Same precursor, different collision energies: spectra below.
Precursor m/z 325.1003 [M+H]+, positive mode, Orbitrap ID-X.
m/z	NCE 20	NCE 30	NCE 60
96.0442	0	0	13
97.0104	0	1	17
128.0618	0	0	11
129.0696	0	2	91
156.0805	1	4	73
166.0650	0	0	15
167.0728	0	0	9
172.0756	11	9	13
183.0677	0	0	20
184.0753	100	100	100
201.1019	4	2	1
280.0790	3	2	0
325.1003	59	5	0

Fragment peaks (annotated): 184.0753 C12H10NO+, 183.0677 C12H9NO+, 172.0756 C11H10NO+, 166.0650 C12H8N+, 156.0805 C11H10N+, 97.0104 C5H5S+, 96.0442 C5H6NO+
Predicted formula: C18H16N2O2S
Putative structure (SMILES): O=C(Cc1ccsc1)NCc1cccnc1Oc1ccccc1
Proper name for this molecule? N-[(2-PHENOXYPYRIDIN-3-YL)METHYL]-2-(THIOPHEN-3-YL)ACETAMIDE
